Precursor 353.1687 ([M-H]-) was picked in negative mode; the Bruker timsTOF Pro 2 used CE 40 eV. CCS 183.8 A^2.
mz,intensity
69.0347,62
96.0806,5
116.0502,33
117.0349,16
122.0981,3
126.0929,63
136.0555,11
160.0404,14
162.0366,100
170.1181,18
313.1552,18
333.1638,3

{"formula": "C18H24F2N2O3", "name": "N-(2,2-difluoro-1-phenylethyl)-2-methyl-1,9-dioxa-4-azaspiro[5.5]undecane-4-carboxamide", "smiles": "CC1CN(C(=O)NC(c2ccccc2)C(F)F)CC2(CCOCC2)O1"}
